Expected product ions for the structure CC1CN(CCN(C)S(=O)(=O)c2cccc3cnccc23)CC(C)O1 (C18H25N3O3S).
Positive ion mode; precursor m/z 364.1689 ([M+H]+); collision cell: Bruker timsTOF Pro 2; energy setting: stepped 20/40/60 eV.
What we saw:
84.081 [7%]
101.039 [3%]
124.112 [2%]
128.050 [34%]
128.107 [16%]
142.123 [33%]
144.045 [4%]
156.056 [4%]
192.012 [7%]
249.070 [10%]
364.170 [100%]
